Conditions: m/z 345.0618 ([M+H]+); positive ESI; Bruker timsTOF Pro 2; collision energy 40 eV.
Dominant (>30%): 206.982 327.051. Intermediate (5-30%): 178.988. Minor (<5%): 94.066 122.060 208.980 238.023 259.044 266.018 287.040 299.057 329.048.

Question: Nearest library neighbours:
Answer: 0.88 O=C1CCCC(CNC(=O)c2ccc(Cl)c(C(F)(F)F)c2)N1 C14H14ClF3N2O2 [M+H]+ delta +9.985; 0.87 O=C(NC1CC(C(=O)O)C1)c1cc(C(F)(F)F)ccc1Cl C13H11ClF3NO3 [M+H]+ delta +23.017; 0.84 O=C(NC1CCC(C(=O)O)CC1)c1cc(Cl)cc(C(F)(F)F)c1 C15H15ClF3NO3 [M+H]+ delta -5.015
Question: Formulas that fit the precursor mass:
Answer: C15H12ClF3N2O2 (+1.7 ppm), C9H13F5O8 (+4.3 ppm), C18H11ClF2N2O (+5.0 ppm), C15H18Cl2N2OS (+8.2 ppm); 121 CHNOPSFCl formulas within 10 ppm
Question: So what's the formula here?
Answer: C15H12ClF3N2O2
Question: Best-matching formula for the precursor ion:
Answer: C15H13ClF3N2O2+
Question: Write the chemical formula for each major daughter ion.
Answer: 327.051 C15H11ClF3N2O+; 206.982 C8H3ClF3O+; 178.988 C7H3ClF3+
Question: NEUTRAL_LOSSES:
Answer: H2O (water) to 327.051
Question: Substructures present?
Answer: amide; benzene ring; pyridine; trifluoromethyl; aryl chloride
Question: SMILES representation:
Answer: Cc1ccn(C)c(=O)c1NC(=O)c1ccc(Cl)cc1C(F)(F)F
